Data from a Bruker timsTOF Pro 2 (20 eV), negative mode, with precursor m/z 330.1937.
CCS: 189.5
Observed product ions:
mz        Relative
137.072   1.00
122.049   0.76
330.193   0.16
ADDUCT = [M-H]-
CANDIDATE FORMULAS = C17H25N5O2 (+0.5 ppm), C14H26FN5O3 (-3.0 ppm), C12H25F4N5O (+4.4 ppm), C17H30FNO2S (+8.6 ppm); 16 CHNOPSFCl formulas within 10 ppm
FORMULA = C17H25N5O2
FRAGMENTS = 137.072 C7H9N2O-
SMILES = CCc1nn(C)c(CC)c1CNC(=O)Nc1ccc(OC)nc1C
